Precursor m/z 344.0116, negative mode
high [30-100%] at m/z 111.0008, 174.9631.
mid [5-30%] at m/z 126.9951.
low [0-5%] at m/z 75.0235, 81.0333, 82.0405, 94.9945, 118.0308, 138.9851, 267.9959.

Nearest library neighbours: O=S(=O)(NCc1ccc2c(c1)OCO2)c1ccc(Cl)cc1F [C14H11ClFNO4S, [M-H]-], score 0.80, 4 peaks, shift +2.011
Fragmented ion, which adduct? [M-H]-
Neutral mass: 345.0186
Formula: C12H12ClN3O5S
Single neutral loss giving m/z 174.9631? C6H7N3O3
Rings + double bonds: 8
Name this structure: 2-chloro-4-{[1-(2-hydroxyethyl)-1H-pyrazol-4-yl]sulfamoyl}benzoic acid
Canonical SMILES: O=C(O)c1ccc(S(=O)(=O)Nc2cnn(CCO)c2)cc1Cl
Instrument: Bruker timsTOF Pro 2
CE: 60 eV
CCS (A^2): 163.8
